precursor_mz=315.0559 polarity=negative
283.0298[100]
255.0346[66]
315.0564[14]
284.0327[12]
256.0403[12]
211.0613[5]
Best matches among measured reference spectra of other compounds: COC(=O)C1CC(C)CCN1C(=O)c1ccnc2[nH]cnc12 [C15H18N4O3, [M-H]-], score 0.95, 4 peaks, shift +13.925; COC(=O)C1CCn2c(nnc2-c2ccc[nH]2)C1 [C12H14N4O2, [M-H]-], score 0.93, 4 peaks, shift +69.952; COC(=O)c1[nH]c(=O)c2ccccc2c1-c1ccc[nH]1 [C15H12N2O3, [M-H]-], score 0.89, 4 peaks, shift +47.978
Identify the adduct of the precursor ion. [M-H]-
Formulas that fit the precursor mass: C14H12N4O3S (+0.5 ppm), C9H15F2N2O6P (-1.3 ppm), C8H17ClN4O5S (+7.5 ppm); 75 CHNOPSFCl formulas within 10 ppm
Deduce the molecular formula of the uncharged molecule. C14H12N4O3S
Parent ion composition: C14H11N4O3S-
Product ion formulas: 283.0298 C13H7N4O2S-; 255.0346 C12H7N4OS-; 211.0613 C11H7N4O-
What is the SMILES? c1(SCC(=O)OC)nc2c(cnn2-c2ccccc2)c(=O)[nH]1
Which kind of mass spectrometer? Bruker timsTOF Pro 2
CE: 20 eV
CCS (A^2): 173.1
